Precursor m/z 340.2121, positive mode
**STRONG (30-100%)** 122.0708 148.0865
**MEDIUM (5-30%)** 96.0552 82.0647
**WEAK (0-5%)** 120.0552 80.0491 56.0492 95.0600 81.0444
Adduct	[M+H]+
Formula	C19H25N5O
Rdbe	10
Smiles	Cc1cc(C)c(NC(=O)CN2CCN(c3cccnn3)CC2)c(C)c1
Instrument	Orbitrap ID-X
Collision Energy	NCE 60%
